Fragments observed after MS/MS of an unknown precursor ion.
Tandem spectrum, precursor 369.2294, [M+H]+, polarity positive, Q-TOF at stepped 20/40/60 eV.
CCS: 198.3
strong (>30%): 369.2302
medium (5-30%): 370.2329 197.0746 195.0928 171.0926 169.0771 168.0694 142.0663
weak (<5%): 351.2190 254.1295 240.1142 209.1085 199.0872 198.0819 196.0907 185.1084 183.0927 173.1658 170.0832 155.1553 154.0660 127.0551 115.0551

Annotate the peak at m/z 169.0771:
C11H9N2+
Determine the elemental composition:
C21H28N4O2
Putative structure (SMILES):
CC1CN(CC(C)(C)O)CCN1C(=O)c1ccnc(-c2ccccc2)c1N
